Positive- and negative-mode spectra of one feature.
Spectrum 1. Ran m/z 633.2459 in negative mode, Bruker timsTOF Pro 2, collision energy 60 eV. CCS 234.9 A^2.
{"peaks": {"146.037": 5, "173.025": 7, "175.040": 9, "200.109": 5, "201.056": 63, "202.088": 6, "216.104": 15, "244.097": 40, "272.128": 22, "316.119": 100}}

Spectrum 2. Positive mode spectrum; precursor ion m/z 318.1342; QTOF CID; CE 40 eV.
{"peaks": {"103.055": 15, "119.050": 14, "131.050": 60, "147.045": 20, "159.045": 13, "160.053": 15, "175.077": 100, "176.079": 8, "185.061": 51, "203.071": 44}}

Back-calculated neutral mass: 317.1266 from 633.2459 as [2M-H]-; 317.1269 from 318.1342 as [M+H]+.
What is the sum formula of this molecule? C17H19NO5. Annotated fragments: from the [M+H]+ precursor, 203.071 C12H11O3+; 185.061 C12H9O2+; 175.077 C11H11O2+; 147.045 C9H7O2+; 131.050 C9H7O+. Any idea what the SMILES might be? C1(C(=O)N2CCCC2C(=O)O)CC1c1ccc2c(c1)OCCO2.
